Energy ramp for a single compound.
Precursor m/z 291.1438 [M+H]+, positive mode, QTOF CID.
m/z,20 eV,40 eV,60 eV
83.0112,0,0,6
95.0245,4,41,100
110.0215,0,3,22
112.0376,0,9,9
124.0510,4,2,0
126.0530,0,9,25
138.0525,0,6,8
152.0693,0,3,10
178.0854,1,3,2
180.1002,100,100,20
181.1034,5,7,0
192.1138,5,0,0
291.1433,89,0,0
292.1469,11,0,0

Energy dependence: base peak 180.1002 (C8H13F3N+) at low CE -> 95.0245 (C4H3N2O+) at high CE.
Fragments: 180.1002 C8H13F3N+; 126.0530 C4H7F3N+; 110.0215 C3H3F3N+; 95.0245 C4H3N2O+
Formula: C12H17F3N4O
Name: N-{[1-(2,2,2-trifluoroethyl)piperidin-4-yl]methyl}-1H-pyrazole-3-carboxamide
Smiles: O=C(NCC1CCN(CC(F)(F)F)CC1)c1cc[nH]n1
